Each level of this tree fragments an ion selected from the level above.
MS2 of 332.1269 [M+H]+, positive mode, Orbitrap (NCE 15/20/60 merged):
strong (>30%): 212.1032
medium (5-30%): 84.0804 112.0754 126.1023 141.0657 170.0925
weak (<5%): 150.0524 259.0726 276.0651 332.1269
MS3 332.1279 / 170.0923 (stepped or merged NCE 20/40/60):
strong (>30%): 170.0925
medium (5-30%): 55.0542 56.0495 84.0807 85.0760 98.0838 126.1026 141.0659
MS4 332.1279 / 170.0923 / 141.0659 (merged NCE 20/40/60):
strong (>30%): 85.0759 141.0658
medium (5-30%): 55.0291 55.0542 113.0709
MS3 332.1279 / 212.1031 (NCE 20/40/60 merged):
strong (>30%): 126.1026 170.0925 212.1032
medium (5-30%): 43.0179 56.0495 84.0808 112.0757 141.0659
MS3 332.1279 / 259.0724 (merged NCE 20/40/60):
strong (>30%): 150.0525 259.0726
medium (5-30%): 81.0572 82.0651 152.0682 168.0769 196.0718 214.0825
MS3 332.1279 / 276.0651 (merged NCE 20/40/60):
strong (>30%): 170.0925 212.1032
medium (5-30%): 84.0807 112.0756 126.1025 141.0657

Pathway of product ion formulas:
C13H22N3O5S+, minus C6H10O3S gives C7H12N3O2+, minus CH3N gives C6H9N2O2+
C13H22N3O5S+, minus C4H8O2S gives C9H14N3O3+
C13H22N3O5S+, minus C4H8 gives C9H14N3O5S+
formula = C13H21N3O5S
smiles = CC(C)(C)S(=O)(=O)CC(=O)N1CCCC(c2n[nH]c(=O)o2)C1
